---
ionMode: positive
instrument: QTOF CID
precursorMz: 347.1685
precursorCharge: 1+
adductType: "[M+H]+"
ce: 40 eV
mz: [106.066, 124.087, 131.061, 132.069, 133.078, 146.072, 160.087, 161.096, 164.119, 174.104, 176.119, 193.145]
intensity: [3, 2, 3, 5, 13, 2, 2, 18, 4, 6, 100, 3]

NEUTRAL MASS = 346.1605
PRECURSOR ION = C18H21F2N4O+
FRAGMENTS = 176.119 C10H14N3+; 132.069 C8H8N2+
FORMULA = C18H20F2N4O
RDBE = 10
GROUPS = amide; aniline nitrogen; benzene ring; pyrrolidine; aryl fluoride
NAME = 2-(2,5-difluorophenyl)-1-{2-[6-(dimethylamino)pyridazin-3-yl]pyrrolidin-1-yl}ethan-1-one
SMILES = CN(C)c1ccc(C2CCCN2C(=O)Cc2cc(F)ccc2F)nn1
